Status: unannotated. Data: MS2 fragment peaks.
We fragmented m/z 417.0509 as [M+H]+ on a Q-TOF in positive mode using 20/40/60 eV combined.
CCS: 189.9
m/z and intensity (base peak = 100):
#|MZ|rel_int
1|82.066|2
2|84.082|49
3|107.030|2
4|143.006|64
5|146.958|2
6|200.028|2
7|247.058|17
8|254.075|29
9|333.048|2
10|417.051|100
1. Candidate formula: C17H18ClFN2O3S2
2. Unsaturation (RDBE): 9
3. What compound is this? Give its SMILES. O=S(=O)(NC1CCN(C(=O)Cc2c(F)cccc2Cl)CC1)c1cccs1
